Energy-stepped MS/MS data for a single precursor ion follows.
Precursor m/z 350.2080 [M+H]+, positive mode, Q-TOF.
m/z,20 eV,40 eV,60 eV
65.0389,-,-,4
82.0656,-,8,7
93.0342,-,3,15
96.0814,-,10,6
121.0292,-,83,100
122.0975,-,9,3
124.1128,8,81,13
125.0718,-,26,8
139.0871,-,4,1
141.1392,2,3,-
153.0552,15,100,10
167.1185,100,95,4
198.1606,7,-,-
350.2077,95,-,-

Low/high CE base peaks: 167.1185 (C9H15N2O+) / 121.0292 (C7H5O2+).
{"fragments": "167.1185 C9H15N2O+, 153.0552 C8H9O3+, 125.0718 C6H9N2O+, 124.1128 C8H14N+, 121.0292 C7H5O2+, 93.0342 C6H5O+", "formula": "C18H27N3O4", "smiles": "C=CCN1CCC(NC(=O)N(C)Cc2cc(C(=O)OC)c(C)o2)CC1"}
